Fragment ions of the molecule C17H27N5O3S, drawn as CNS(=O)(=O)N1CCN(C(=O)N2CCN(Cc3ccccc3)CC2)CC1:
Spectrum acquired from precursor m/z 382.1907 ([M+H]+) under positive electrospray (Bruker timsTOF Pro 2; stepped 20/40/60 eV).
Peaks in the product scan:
strong (>30%): 91.055 [C7H7+] 203.118 [C12H15N2O+] 382.192 [C17H28N5O3S+]
medium (5-30%): 85.077 [C4H9N2+] 149.038 289.203 [C16H25N4O+]
weak (<5%): 83.061 [C4H7N2+] 113.071 [C5H9N2O+]
CCS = 184.2
